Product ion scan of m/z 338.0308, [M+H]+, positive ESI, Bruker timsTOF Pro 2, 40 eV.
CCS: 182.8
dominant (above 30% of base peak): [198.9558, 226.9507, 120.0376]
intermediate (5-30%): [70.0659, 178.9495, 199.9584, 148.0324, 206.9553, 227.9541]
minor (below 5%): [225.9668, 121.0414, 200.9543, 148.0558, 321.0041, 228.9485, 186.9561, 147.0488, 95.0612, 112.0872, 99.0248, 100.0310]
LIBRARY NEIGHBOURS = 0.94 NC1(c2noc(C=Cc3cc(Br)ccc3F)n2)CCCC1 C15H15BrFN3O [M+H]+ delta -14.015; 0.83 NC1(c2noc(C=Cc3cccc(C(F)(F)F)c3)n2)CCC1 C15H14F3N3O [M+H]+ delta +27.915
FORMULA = C14H13BrFN3O
SMILES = NC1(c2noc(C=Cc3cc(Br)ccc3F)n2)CCC1
NAME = 1-{5-[2-(5-bromo-2-fluorophenyl)ethenyl]-1,2,4-oxadiazol-3-yl}cyclobutan-1-amine
